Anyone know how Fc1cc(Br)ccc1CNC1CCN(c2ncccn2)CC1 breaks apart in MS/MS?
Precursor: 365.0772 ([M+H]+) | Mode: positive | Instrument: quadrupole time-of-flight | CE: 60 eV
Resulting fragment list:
#ProductMz,Relative
79.0301,312
81.0457,117
96.0562,61
106.0408,68
108.0376,135
108.0561,999
120.0570,60
134.0720,906
160.0873,60
162.1037,118
186.9562,220
